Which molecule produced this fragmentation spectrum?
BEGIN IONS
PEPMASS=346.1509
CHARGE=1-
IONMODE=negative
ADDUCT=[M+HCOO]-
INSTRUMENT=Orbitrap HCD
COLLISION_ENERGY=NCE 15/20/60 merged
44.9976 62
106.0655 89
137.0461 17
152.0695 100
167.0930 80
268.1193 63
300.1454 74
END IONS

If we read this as [M+HCOO]-, the neutral should be 346.1509 - 44.9982 = 301.1527 Da.
Within 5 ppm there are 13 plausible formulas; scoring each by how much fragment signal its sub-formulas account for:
C10H20ClN9 -1.1 ppm, 85%
C11H24FNO7 -3.3 ppm, 41%
C15H19N5O2 -3.9 ppm, 100%
C13H18F3N5 +4.2 ppm, 72%
C7H21ClFN9O -4.9 ppm, 62%
The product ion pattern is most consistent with C15H19N5O2 (mass error -3.9 ppm, RDBE 9).
Peak-by-peak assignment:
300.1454 C15H18N5O2-, loss of formic acid from the adduct (CH2O2)
268.1193 C14H14N5O-, loss of C2H6O3
167.0930 C7H11N4O-, loss of C9H9NO3
152.0695 C6H8N4O-, loss of C10H12NO3
137.0461 C5H5N4O-, loss of C11H15NO3
106.0655 C7H8N-, loss of C9H12N4O4
Give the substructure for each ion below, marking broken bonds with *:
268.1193 *c1ncc(NC(=O)Nc2cccc(C)c2)c(N(C)C)n1
167.0930 *Nc1cnc(OC)nc1N(C)C
106.0655 *Nc1cccc(C)c1
Taken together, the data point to COc1ncc(NC(=O)Nc2cccc(C)c2)c(N(C)C)n1 (C15H19N5O2).
